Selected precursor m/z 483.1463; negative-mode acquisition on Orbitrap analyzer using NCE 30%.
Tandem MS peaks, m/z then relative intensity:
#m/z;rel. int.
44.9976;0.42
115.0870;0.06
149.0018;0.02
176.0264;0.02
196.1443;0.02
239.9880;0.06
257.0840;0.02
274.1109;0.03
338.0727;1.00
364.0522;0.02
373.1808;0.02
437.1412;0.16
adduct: [M+HCOO]-
neutral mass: 438.1492
precursor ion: C21H28ClN4O5S-
neutral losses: CH2O2 (formic acid from the adduct) to 437.1412
formula: C20H27ClN4O3S
smiles: CC1=C(c2ccc(Cl)cc2)S(=O)(=O)N=C1N1CCC(NC(=O)NC(C)(C)C)CC1
name: 1-{1-[5-(4-CHLOROPHENYL)-4-METHYL-1,1-DIOXIDO-3-ISOTHIAZOLYL]-4-PIPERIDINYL}-3-(2-METHYL-2-PROPANYL)UREA
